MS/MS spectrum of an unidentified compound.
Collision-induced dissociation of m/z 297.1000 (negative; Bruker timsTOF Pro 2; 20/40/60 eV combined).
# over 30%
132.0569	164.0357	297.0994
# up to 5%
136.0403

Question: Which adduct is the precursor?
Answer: [M-H]-
Question: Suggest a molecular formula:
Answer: C15H14N4O3
Question: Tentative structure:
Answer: Cc1occc1C(=O)NCC(=O)Nc1nc2ccccc2[nH]1
